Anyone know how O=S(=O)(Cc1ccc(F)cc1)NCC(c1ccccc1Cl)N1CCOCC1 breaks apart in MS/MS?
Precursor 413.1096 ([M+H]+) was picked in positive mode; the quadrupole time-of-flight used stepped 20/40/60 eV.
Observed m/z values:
large [over 30%]: 109.045 [C7H6F+]	413.110 [C19H23ClFN2O3S+]. medium [5 to 30%]: 88.076 [C4H10NO+]	262.080. small [up to 5%]: 83.029.
Collision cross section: 186.7
